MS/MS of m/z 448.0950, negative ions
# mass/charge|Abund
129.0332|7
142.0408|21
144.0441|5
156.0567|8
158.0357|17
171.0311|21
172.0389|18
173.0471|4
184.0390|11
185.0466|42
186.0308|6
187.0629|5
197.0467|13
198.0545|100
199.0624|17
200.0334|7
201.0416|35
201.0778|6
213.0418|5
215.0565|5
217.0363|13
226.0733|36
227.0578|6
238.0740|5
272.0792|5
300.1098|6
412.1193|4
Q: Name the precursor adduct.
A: [M+Cl]-
Q: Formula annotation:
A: C20H20ClN5O3
Q: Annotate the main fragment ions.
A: 226.0733 C11H8N5O-; 217.0363 C9H5N4O3-; 201.0416 C9H5N4O2-; 199.0624 C10H7N4O-; 185.0466 C9H5N4O-; 171.0311 C8H3N4O-; 158.0357 C8H4N3O-; 142.0408 C8H4N3-
Q: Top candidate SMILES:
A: CC(c1ccccc1Cl)N1CCN(c2cc3nc[nH]c(=O)c3cc2[N+](=O)[O-])CC1
Q: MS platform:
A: Orbitrap ID-X
Q: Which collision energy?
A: NCE 60%
